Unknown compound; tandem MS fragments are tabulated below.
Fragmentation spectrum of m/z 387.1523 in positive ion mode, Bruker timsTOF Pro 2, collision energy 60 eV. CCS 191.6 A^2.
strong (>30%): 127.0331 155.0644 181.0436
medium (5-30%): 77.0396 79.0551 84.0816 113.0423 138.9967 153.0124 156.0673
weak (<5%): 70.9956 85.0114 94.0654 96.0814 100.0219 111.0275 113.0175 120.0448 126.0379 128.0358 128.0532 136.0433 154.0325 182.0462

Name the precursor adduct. [M+H]+
Q: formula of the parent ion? C16H27N4O3S2+
Annotate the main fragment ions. 181.0436 C8H9N2OS+, 155.0644 C7H11N2S+, 153.0124 C6H5N2OS+, 138.9967 C5H3N2OS+, 127.0331 C5H7N2S+, 113.0175 C4H5N2S+, 84.0816 C5H10N+
Which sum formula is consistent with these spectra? C16H26N4O3S2
What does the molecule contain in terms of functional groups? sulfonamide, urea, piperidine, thiazole
Best-matching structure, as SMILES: C1CC(NC(=O)Nc2nc3c(s2)CCCC3)CCN1S(=O)(=O)CCC
